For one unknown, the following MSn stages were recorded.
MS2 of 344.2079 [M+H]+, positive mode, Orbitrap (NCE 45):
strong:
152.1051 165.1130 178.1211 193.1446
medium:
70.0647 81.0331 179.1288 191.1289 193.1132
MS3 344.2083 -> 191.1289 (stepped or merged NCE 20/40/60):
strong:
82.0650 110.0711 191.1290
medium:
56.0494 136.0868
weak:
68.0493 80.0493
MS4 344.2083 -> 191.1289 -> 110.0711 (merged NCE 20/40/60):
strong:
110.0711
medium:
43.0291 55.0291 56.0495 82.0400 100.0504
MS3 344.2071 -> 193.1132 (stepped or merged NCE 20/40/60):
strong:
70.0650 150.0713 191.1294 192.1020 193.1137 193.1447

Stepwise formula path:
C18H26N5O2+ -(C8H11NO2)-> C10H15N4+ -(C5H7N)-> C5H8N3+
Question: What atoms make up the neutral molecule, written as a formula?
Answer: C18H25N5O2
Question: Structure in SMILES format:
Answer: Cc1noc(C)c1CCC(=O)N1CCC(c2nc(C3CC3)n[nH]2)CC1
Question: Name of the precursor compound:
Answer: 1-[4-(5-CYCLOPROPYL-4H-1,2,4-TRIAZOL-3-YL)PIPERIDIN-1-YL]-3-(3,5-DIMETHYL-1,2-OXAZOL-4-YL)PROPAN-1-ONE
